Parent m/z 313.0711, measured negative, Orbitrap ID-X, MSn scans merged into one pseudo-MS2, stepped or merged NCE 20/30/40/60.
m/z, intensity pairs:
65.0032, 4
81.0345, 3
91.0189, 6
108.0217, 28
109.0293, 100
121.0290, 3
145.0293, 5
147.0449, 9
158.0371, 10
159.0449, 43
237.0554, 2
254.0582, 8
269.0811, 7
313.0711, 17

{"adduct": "[M-H]-", "neutral_mass": "314.0790", "precursor_ion": "C17H13O6-", "fragments": "269.0811 C16H13O4-, 159.0449 C10H7O2-, 158.0371 C10H6O2-, 147.0449 C9H7O2-, 145.0293 C9H5O2-, 109.0293 C6H5O2-, 108.0217 C6H4O2-, 91.0189 C6H3O-", "formula": "C17H14O6", "class": "Phenylpropanoids and polyketides / Stilbenes", "name": "salvianolic acid F", "smiles": "O=C(O)C=Cc1ccc(O)c(O)c1C=Cc1ccc(O)c(O)c1"}
